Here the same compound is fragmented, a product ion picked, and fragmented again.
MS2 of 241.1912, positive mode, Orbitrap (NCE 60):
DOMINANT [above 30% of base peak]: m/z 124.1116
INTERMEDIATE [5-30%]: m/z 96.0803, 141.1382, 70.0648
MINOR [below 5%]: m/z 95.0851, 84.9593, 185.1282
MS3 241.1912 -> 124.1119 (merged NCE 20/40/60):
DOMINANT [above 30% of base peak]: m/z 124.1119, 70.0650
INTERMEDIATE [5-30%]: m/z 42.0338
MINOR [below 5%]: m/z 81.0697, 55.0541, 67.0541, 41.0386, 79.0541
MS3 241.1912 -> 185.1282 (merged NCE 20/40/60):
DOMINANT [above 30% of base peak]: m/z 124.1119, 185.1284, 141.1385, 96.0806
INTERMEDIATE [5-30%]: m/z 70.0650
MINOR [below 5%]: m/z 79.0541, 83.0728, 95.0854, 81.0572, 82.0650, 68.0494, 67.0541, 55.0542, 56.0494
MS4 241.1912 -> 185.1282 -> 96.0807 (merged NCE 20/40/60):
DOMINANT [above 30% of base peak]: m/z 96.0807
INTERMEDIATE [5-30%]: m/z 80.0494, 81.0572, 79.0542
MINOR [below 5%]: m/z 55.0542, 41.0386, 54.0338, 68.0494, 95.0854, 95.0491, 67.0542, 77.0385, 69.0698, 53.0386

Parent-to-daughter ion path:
C13H25N2O2+ -(C5H11NO2)-> C8H14N+
C13H25N2O2+ -(C4H8)-> C9H17N2O2+ -(C3H7NO2)-> C6H10N+
In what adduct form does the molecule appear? [M+H]+. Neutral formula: C13H24N2O2. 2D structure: CC(C)(C)OC(=O)N1CCCC12CCCNC2.
